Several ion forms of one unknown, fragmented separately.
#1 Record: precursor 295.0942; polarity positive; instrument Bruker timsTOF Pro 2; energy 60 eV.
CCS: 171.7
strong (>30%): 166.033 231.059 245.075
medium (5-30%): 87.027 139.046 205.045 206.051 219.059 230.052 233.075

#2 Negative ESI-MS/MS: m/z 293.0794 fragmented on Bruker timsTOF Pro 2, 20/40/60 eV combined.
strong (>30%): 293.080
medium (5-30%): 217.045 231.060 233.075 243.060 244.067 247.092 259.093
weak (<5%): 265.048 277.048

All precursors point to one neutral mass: 294.0869 from 295.0942 as [M+H]+, 294.0867 from 293.0794 as [M-H]-.
1. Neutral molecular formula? C14H18N2OS2
2. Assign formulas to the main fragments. from the [M-H]- precursor, 259.093 C14H15N2OS-, 247.092 C13H15N2OS-, 244.067 C13H12N2OS-, 231.060 C12H11N2OS-, 217.045 C11H9N2OS-
3. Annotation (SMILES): CC(C)(C)c1cc2c(=O)[nH]c(C3CCCS3)nc2s1
